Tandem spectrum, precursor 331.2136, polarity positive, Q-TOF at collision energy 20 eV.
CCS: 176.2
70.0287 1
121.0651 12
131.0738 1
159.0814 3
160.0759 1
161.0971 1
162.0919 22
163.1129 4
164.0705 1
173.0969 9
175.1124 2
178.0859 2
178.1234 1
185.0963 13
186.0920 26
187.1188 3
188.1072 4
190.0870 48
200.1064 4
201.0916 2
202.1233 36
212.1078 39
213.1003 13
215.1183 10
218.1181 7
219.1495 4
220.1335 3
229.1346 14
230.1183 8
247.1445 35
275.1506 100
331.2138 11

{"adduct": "[M+H]+", "formula": "C18H26N4O2", "fragments": "275.1506 C14H19N4O2+; 190.0870 C11H12NO2+; 186.0920 C12H12NO+; 162.0919 C10H12NO+; 121.0651 C8H9O+", "smiles": "COc1ccc(CC(C)CNC(=O)c2cn(C(C)(C)C)nn2)cc1"}
